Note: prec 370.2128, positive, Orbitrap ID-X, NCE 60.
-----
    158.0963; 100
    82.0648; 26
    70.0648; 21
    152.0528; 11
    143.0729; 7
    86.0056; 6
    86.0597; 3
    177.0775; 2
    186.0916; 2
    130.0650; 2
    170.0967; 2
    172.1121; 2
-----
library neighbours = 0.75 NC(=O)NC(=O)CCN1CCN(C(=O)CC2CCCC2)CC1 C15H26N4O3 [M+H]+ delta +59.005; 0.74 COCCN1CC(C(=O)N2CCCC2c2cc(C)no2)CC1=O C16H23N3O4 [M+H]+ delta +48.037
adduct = [M+H]+
neutral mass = 369.2052
candidate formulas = C21H27N3O3 (+0.8 ppm), C18H31ClF3NO (+2.4 ppm), C17H31F3NO2P (+2.9 ppm), C18H34ClF2NS (-3.6 ppm), C20H32ClNO3 (-4.2 ppm); 22 CHNOPSFCl formulas within 5 ppm
formula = C21H27N3O3
fragments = 158.0963 C11H12N+, 82.0648 C5H8N+, 70.0648 C4H8N+
diagnostic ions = 130.0650 = indolylmethyl (quinolinium)
smiles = CCc1cccc2c(CC(=O)N3CCC4(CC3)NC(=O)C(CC)O4)c[nH]c12
